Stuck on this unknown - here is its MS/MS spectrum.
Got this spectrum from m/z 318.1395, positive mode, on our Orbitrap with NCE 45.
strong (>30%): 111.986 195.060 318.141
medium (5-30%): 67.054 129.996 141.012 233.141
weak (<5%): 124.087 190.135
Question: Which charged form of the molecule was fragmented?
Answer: [M+H]+
Question: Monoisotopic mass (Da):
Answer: 317.1310
Question: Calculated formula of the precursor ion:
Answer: C15H20N5OS+
Question: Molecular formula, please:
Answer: C15H19N5OS
Question: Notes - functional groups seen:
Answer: amide, aniline nitrogen, piperidine, thiazole, pyrimidine
Question: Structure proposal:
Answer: Cc1cnc(N(C)C2CCCN(C(=O)c3cscn3)C2)nc1
